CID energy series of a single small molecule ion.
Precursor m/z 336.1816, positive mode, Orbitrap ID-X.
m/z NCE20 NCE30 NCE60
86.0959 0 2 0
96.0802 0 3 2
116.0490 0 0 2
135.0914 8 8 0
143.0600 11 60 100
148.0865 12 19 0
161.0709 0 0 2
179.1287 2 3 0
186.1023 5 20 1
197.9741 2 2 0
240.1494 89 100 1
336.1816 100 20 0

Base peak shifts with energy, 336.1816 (C19H22N5O+) first, then 143.0600 (C9H7N2+) at the top of the ramp.
- Ion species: [M+H]+
- Determine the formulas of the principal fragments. 240.1494 C15H18N3+, 186.1023 C11H12N3+, 148.0865 C8H10N3+, 143.0600 C9H7N2+
- Empirical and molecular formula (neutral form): C19H21N5O
- SMILES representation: c1cnc(OCC2CCCN(Cc3ccc4nccnc4c3)C2)cn1
